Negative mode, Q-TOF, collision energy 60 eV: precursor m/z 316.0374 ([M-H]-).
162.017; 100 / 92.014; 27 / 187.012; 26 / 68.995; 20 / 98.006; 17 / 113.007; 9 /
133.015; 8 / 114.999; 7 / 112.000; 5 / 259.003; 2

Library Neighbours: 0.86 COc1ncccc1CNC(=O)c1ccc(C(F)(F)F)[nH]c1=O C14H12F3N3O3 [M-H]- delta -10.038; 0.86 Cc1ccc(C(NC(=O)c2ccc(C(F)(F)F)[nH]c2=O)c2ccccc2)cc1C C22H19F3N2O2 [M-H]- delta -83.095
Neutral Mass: 317.0446
Formula: C12H10F3N3O2S
Precursor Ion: C12H9F3N3O2S-
Fragments: 187.012 C7H2F3N2O-, 162.017 C6H3F3NO-, 98.006 C4H4NS-, 92.014 C5H2NO-, 68.995 CF3-
Smiles: Cc1csc(CNC(=O)c2ccc(C(F)(F)F)[nH]c2=O)n1
